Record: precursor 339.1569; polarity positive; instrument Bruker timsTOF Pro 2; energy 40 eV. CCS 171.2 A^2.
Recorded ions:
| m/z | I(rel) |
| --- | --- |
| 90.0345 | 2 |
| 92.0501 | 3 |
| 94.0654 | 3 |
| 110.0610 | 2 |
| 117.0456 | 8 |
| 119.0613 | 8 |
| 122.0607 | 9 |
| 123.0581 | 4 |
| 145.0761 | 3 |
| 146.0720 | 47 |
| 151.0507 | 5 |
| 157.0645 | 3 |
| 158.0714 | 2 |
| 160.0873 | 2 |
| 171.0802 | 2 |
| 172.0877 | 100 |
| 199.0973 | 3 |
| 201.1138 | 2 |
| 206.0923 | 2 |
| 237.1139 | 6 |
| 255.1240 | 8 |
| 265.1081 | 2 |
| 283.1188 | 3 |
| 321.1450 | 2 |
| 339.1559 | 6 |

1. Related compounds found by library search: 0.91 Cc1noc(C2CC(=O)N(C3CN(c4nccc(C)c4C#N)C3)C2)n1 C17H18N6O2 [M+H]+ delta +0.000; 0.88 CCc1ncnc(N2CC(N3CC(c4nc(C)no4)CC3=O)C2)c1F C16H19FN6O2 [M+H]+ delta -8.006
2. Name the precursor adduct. [M+H]+
3. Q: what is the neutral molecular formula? C17H18N6O2
4. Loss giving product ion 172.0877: C7H9N3O2
5. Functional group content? lactam, nitrile, pyridine
6. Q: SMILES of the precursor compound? C1C(=O)N(C2CN(c3nc(C)ccc3C#N)C2)CC1c1nc(C)no1
